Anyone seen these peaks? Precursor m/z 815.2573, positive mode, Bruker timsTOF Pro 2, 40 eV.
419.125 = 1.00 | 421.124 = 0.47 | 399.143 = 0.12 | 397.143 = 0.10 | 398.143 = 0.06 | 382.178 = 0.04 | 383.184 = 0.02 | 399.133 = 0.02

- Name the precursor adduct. [2M+Na]+
- Top-ranked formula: C21H21ClN4O2
- Can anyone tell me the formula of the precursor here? C42H42Cl2N8NaO4+
